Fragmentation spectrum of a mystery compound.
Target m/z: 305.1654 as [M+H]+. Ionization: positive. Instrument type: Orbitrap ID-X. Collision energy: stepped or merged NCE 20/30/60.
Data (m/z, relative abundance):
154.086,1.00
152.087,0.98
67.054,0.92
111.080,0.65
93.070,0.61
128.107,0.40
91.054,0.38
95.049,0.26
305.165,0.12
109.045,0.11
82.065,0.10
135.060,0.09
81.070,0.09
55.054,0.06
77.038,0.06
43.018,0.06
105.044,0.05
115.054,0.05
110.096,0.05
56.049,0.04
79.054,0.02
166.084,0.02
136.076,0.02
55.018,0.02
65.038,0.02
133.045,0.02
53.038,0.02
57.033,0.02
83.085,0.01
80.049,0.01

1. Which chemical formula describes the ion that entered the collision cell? C17H22FN2O2+
2. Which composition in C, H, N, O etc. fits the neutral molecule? C17H21FN2O2
3. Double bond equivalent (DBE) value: 8
4. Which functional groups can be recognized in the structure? alcohol, urea, benzene ring, pyrrolidine, aryl fluoride
5. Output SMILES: O=C(NC1CC1c1cccc(F)c1)N1C2CCC1C(CO)C2
6. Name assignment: N-[2-(3-fluorophenyl)cyclopropyl]-2-(hydroxymethyl)-7-azabicyclo[2.2.1]heptane-7-carboxamide
